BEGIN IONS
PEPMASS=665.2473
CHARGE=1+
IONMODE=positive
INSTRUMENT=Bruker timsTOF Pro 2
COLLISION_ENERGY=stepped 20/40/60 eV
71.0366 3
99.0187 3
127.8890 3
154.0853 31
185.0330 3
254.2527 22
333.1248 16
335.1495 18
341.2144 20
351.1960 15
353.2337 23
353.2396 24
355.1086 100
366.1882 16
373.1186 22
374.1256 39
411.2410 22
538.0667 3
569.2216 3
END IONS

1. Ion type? [2M+H]+
2. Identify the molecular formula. C17H20N2O3S
3. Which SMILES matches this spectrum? O=c1ccc2cc(S(=O)(=O)N3CCC(C4CC4)CC3)ccc2[nH]1
